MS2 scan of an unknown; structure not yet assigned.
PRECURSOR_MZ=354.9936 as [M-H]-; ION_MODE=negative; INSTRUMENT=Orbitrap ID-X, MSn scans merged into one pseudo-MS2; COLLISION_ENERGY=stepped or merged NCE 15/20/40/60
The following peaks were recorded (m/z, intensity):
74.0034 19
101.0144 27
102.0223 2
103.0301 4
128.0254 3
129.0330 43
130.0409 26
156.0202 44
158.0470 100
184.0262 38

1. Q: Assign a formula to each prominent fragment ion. 184.0262 C8H2N5O-, 158.0470 C7H4N5-, 128.0254 C7H2N3-, 103.0301 C6H3N2-, 101.0144 C6HN2-
2. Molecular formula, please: C14H9BrN6O
3. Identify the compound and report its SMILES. N#Cc1ccc(NC(=O)Nc2ccccc2Br)c2n[nH]nc12
